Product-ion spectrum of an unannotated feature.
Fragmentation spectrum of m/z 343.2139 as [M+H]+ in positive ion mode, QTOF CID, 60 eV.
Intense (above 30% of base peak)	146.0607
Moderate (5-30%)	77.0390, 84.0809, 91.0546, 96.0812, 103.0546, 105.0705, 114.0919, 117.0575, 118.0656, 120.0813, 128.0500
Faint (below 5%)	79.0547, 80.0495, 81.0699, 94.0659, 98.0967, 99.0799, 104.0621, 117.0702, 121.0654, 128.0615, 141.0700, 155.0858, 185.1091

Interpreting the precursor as [M+H]+ gives M = 343.2139 - 1.0073, i.e. 342.2066 Da.
Entry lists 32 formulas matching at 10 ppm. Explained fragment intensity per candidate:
C16H27FN4O3 -0.3 ppm, 57%
C10H28FN8O2P +2.7 ppm, 66%
C19H26N4O2 +3.1 ppm, 99%
C14H27ClN8 +5.6 ppm, 87%
C12H23FN10O +7.6 ppm, 96%
Looks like C19H26N4O2 is the answer: fragments fit, +3.1 ppm, RDBE 9.
Going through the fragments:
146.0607 C9H8NO+, loss of C10H19N3O
120.0813 C8H10N+, loss of C11H17N3O2
114.0919 C6H12NO+, loss of C13H15N3O
105.0705 C8H9+, loss of C11H18N4O2
103.0546 C8H7+, loss of C11H20N4O2
96.0812 C6H10N+, loss of C13H17N3O2
91.0546 C7H7+, loss of C12H20N4O2; benzyl/tropylium
84.0809 C5H10N+, loss of C14H17N3O2
77.0390 C6H5+, loss of C13H22N4O2; phenyl
So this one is 2-(hydroxymethyl)-2-methyl-N-({3-[(2-methyl-1H-imidazol-1-yl)methyl]phenyl}methyl)pyrrolidine-1-carboxamide, C19H26N4O2, with SMILES Cc1nccn1Cc1cccc(CNC(=O)N2CCCC2(C)CO)c1.
